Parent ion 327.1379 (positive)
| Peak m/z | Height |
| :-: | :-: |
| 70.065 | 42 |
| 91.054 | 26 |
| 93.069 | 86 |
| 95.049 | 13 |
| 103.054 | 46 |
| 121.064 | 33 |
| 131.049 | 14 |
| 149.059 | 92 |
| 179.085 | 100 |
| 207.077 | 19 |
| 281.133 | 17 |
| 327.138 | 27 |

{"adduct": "[M+H]+", "formula": "C15H22N2O4S", "fragments": "281.133 C14H21N2O2S+; 179.085 C6H15N2O2S+; 149.059 C9H9O2+; 121.064 C8H9O+; 103.054 C8H7+; 93.069 C7H9+; 91.054 C7H7+; 70.065 C4H8N+", "smiles": "CCNS(=O)(=O)C1CCN(C(C(=O)O)c2ccccc2C)C1", "instrument": "Orbitrap ID-X", "collision_energy": "merged NCE 20/30/60"}
